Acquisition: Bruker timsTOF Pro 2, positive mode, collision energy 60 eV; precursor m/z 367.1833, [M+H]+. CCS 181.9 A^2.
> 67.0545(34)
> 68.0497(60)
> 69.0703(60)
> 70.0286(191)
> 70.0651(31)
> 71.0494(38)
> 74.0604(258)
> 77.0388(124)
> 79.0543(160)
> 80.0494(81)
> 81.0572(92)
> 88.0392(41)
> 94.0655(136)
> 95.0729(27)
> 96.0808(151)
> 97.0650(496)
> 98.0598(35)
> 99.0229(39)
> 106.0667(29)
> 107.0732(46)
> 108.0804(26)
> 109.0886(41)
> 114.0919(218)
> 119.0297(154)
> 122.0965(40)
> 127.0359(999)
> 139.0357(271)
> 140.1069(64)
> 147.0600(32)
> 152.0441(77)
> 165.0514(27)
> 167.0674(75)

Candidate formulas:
C19H24F2N2O3 (+1.4 ppm), C17H26F4N2S (+2.0 ppm), C18H29ClF2O3 (-3.6 ppm); 60 CHNOPSFCl formulas within 10 ppm
Based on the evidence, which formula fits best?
C19H24F2N2O3
Precursor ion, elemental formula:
C19H25F2N2O3+
Notable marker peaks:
77.0388 = phenyl
Top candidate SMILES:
CC1OCCC12CN(C(=O)NCC1(c3ccc(F)cc3F)CC1)CCO2
